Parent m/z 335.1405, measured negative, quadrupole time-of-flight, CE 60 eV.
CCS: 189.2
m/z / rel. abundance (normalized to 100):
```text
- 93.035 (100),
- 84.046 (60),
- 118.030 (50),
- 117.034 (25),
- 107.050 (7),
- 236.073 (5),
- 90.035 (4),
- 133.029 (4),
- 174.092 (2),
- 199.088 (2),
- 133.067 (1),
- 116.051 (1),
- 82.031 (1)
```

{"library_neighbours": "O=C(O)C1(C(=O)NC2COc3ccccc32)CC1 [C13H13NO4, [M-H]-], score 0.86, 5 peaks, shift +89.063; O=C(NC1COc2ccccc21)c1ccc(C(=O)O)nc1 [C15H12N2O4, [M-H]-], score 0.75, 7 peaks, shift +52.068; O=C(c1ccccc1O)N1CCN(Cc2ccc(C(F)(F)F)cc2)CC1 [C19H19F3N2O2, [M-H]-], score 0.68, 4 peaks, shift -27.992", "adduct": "[M-H]-", "candidate_formulas": "C20H20N2O3 (+1.1 ppm), C14H25ClN2O5 (+7.7 ppm), C13H25N2O6P (+8.2 ppm); 53 CHNOPSFCl formulas within 10 ppm", "formula": "C20H20N2O3", "precursor_ion": "C20H19N2O3-", "fragments": "118.030 C7H4NO-; 93.035 C6H5O-; 84.046 C4H6NO-", "groups": "amide; lactam; benzene ring", "smiles": "O=C(NC1COc2ccccc21)c1cccc(CN2CCCC2=O)c1"}
